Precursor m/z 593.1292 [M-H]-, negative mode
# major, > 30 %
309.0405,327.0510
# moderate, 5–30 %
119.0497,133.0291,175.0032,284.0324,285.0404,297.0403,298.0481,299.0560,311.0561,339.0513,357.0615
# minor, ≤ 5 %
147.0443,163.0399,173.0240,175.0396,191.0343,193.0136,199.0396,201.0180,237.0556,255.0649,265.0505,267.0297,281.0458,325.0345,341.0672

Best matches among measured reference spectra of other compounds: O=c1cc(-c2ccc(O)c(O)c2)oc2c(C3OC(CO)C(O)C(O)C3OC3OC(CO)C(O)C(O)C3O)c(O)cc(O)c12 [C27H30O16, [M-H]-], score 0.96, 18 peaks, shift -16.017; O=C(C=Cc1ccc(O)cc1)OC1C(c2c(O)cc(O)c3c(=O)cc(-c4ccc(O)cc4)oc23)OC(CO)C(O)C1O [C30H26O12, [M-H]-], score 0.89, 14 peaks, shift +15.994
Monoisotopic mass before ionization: 594.1373
Formulas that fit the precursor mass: C30H26O13 (-1.5 ppm), C23H30F3N4O5PS2 (+2.9 ppm), C14H34ClF2N8O7PS2 (-3.6 ppm), C33H27ClF3O3P (+4.4 ppm); 473 CHNOPSFCl formulas within 5 ppm
Suggest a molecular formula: C30H26O13
Calculated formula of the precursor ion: C30H25O13-
What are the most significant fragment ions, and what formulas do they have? 327.0510 C17H11O7-, 309.0405 C17H9O6-, 299.0560 C16H11O6-, 297.0403 C16H9O6-, 133.0291 C8H5O2-
What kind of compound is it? Phenylpropanoids and polyketides > Flavonoids
Biosynthesis-based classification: Shikimates and Phenylpropanoids > Flavonoids
Structure, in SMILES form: O=C(C=Cc1ccc(O)cc1)OC1C(c2c(O)cc(O)c3c(=O)cc(-c4ccc(O)c(O)c4)oc23)OC(CO)C(O)C1O
Title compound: Orientin-2''-O-p-trans-coumarate
It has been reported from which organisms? Trigonella foenum-graecum
Instrument: Orbitrap ID-X
Energy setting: NCE 60%
